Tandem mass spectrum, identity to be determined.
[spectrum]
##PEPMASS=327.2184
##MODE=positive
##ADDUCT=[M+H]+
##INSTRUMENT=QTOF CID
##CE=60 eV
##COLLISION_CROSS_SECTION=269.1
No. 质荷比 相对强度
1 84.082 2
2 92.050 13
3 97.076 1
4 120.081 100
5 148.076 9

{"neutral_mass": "326.2107", "fragments": "148.076 C9H10NO+; 120.081 C8H10N+; 92.050 C6H6N+", "formula": "C19H26N4O", "groups": "amide; pyridine; piperidine; imidazole", "smiles": "CCc1nccn1C1CCCN(C(=O)CCCc2ccccn2)C1"}
